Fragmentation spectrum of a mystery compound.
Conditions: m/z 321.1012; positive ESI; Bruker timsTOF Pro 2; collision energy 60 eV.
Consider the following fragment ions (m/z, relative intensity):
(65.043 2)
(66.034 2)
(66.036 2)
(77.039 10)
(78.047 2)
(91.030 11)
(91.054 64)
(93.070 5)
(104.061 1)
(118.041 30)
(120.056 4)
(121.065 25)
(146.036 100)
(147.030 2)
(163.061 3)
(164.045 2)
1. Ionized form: [M+Na]+
2. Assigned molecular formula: C17H15FN2O2
3. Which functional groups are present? amide; benzene ring; aryl fluoride
4. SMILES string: CC(=O)N1c2ccccc2CC1C(=O)Nc1ccc(F)cc1
